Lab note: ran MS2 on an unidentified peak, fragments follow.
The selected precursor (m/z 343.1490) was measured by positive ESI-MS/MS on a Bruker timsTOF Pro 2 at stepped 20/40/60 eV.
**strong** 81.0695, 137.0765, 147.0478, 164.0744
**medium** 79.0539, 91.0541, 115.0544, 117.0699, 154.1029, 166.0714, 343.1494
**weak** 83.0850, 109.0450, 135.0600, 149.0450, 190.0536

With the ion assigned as [M+H]+, the free molecule has mass 343.1490 - 1.0073 = 342.1417.
62 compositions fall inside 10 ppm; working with C16H23FN2O3S (+1.1 ppm; RDBE 6).
Annotated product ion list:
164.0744 C6H14NO2S+, loss of C10H10FNO
154.1029 C9H13FN+, loss of C7H11NO3S
147.0478 C6H11O2S+, loss of C10H13FN2O
137.0765 C9H10F+, loss of C7H14N2O3S
115.0544 C9H7+, loss of C7H17FN2O3S
81.0695 C6H9+, loss of C10H15FN2O3S
79.0539 C6H7+, loss of C10H17FN2O3S
Structural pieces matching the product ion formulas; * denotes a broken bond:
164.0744 *NCC1CCS(=O)(=O)CC1
154.1029 *NCCc1ccc(F)cc1C
147.0478 *CC1CCS(=O)(=O)CC1
137.0765 *CCc1ccc(F)cc1C
So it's Cc1cc(F)ccc1CCNC(=O)NCC1CCS(=O)(=O)CC1, which fits C16H23FN2O3S.
